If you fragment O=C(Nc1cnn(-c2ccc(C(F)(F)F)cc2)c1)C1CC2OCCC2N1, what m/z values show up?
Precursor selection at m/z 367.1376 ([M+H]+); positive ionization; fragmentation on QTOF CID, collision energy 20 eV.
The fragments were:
94.0663 : 9; 112.0765 : 100 (C6H10NO+); 228.0755 : 4 (C10H9F3N3+); 367.1390 : 62 (C17H18F3N4O2+)
